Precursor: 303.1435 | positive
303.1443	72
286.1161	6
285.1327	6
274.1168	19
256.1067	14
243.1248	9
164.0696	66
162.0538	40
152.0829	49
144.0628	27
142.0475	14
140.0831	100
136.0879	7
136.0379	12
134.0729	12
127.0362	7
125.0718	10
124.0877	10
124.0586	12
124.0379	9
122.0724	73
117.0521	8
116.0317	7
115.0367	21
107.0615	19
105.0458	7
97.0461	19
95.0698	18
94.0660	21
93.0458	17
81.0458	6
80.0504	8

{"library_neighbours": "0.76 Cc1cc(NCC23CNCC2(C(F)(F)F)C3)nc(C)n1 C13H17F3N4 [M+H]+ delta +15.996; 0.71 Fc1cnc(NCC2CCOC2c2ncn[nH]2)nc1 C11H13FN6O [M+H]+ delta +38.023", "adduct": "[M+H]+", "formula": "C13H17F3N4O", "fragments": "274.1168 C12H15F3N3O+, 256.1067 C12H13F3N3+, 164.0696 C7H9F3N+, 162.0538 C7H7F3N+, 152.0829 C7H10N3O+, 140.0831 C6H10N3O+, 136.0379 C5H5F3N+, 125.0718 C6H9N2O+", "smiles": "Cc1cc(NCC23CNCC2(C(F)(F)F)C3)nc(CO)n1", "instrument": "Bruker timsTOF Pro 2", "collision_energy": "40 eV", "ccs": "169.0"}
